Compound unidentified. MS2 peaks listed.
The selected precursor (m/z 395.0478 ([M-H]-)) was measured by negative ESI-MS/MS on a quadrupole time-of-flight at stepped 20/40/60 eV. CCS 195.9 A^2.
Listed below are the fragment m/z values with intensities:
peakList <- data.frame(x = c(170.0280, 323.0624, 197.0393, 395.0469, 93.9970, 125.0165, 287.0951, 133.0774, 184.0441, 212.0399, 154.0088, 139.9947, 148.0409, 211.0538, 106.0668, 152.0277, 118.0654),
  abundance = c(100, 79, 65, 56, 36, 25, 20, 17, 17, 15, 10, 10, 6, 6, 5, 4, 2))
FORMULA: C17H17ClN2O5S
GROUPS: carboxylic acid; amide; sulfonamide; benzene ring; aryl chloride
SMILES: CNS(=O)(=O)c1ccc(C(=O)N(CC(=O)O)Cc2ccc(Cl)cc2)cc1
